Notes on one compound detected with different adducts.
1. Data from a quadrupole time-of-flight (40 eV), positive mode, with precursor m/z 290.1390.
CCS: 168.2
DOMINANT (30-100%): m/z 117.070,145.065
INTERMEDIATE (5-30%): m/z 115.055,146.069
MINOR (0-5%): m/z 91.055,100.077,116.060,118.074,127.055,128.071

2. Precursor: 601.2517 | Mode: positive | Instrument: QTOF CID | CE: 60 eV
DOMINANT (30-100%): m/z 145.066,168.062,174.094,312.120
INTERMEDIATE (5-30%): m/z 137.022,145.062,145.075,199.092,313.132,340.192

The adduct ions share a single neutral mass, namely 289.1317 from 290.1390 as [M+H]+, 289.1312 from 601.2517 as [2M+Na]+.
Formula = C16H19NO4
Fragments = from the [2M+Na]+ precursor, 312.120 C16H19NNaO4+, 168.062 C6H11NNaO3+, 145.066 C10H9O+, 137.022 C5H6NaO3+
Smiles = CC(c1cc2ccccc2o1)N(C)C(=O)CCCC(=O)O
